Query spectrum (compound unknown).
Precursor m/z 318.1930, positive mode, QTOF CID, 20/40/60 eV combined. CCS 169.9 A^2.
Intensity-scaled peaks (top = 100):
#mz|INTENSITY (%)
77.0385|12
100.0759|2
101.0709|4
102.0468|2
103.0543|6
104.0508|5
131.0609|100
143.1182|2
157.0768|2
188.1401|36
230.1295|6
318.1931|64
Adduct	[M+H]+
Neutral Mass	317.1852
Fragments	188.1401 C8H18N3O2+; 131.0609 C8H7N2+; 77.0385 C6H5+
Formula	C16H23N5O2
Rdbe	8
Groups	amide; tertiary amine; benzene ring; morpholine; pyrazole
Smiles	CN(CC(N)=O)CC1CN(Cc2ccc3cn[nH]c3c2)CCO1
